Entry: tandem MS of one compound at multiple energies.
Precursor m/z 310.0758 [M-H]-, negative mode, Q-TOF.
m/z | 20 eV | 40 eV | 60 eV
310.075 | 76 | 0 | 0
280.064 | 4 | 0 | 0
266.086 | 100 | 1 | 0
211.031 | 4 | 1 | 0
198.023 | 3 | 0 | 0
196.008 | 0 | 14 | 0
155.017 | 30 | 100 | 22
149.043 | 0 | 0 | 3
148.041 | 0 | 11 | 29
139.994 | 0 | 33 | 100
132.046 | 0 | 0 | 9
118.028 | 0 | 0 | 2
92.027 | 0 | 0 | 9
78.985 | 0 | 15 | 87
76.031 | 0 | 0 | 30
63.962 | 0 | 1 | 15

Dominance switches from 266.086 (C13H16NO3S-) to 139.994 (C6H4O2S-) across the collision energy range.
fragments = 266.086 C13H16NO3S-; 196.008 C8H6NO3S-; 155.017 C7H7O2S-; 139.994 C6H4O2S-; 78.985 CH3O2S-; 76.031 C6H4-; 63.962 O2S-
formula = C14H17NO5S
smiles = CC1(C(=O)O)CCN(C(=O)c2ccc(S(C)(=O)=O)cc2)C1
name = 1-(4-methanesulfonylbenzoyl)-3-methylpyrrolidine-3-carboxylic acid
